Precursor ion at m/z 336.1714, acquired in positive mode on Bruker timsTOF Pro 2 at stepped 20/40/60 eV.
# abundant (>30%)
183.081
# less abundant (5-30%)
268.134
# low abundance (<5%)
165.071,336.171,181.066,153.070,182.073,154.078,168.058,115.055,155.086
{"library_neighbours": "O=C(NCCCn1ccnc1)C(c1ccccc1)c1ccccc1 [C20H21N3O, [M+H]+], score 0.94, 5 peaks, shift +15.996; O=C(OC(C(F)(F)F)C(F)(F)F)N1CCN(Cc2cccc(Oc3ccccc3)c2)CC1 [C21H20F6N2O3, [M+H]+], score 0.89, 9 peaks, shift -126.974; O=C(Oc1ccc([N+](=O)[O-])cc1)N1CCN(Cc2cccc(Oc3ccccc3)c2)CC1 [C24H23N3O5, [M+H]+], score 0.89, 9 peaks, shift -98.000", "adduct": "[M+H]+", "candidate_formulas": "C17H22FN3O3 (-1.2 ppm), C8H24F2N7O3P (-1.5 ppm), C20H21N3O2 (+2.2 ppm), C12H22F5N3O2 (+2.7 ppm), C9H23F2N5O6 (+7.4 ppm); 37 CHNOPSFCl formulas within 10 ppm", "formula": "C20H21N3O2", "fragments": "268.134 C17H18NO2+; 183.081 C13H11O+; 165.071 C13H9+", "smiles": "O=C(CCCn1ccnc1)NCc1ccc(-c2ccc(O)cc2)cc1"}
